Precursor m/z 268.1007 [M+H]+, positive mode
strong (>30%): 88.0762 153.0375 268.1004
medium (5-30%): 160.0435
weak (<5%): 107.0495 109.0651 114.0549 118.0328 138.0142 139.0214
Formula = C13H17NO3S
Fragments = 160.0435 C6H10NO2S+; 153.0375 C8H9OS+; 118.0328 C4H8NOS+; 88.0762 C4H10NO+
Rdbe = 6
Smiles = COc1ccc(SCC(=O)N2CCOCC2)cc1
Instrument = Bruker timsTOF Pro 2
Collision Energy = 20 eV
Ccs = 158.6
